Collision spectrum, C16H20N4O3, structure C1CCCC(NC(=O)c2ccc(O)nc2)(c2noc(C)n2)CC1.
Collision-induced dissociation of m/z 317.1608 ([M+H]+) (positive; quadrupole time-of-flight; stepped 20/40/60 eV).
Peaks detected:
94.029	16	C5H4NO+
95.086	30	C7H11+
112.113	18	C7H14N+
122.024	67	C6H4NO2+
137.108	100	C8H13N2+
139.050	74	C6H7N2O2+
179.118	58	C10H15N2O+
317.161	25	C16H21N4O3+
Ion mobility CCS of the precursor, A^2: 174.6
